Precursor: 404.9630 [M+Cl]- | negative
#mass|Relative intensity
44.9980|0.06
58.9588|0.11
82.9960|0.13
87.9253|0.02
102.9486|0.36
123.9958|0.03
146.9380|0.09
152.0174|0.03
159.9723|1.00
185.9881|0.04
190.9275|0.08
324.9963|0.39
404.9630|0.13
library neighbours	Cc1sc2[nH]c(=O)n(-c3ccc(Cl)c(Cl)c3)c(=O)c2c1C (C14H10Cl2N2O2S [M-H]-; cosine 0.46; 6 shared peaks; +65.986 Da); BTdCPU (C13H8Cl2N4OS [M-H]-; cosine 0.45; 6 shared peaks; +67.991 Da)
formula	C15H12Cl2N2O3S
groups	amide; carbamate; benzene ring; thiophene; aryl chloride
smiles	O=C(NCC1CN(c2ccc(Cl)c(Cl)c2)C(=O)O1)c1cccs1
instrument	Orbitrap ID-X, MSn scans merged into one pseudo-MS2
collision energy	stepped or merged NCE 15/20/40/60
